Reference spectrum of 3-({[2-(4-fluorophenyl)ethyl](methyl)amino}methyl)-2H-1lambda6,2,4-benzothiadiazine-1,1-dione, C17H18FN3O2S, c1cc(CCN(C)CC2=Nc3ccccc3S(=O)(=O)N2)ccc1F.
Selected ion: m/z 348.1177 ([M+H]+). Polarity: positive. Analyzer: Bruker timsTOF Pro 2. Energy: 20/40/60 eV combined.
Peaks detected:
77.039 ... 8 <C6H5+>, 103.055 ... 42, 123.061 ... 100 <C8H8F+>, 166.103 ... 69 <C10H13FN+>, 226.065 ... 7 <C9H12N3O2S+>, 348.118 ... 28 <C17H19FN3O2S+>
CCS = 177.1
